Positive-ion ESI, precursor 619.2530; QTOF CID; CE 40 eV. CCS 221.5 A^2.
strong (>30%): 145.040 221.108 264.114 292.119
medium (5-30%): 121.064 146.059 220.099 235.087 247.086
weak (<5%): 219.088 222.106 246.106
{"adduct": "[2M+H]+", "formula": "C16H15N5O2", "fragments": "292.119 C16H14N5O+, 146.059 C9H8NO+, 121.064 C8H9O+", "rdbe": "12", "smiles": "O=C(NCc1cccc(CO)c1)c1cccc(-n2cnnn2)c1"}
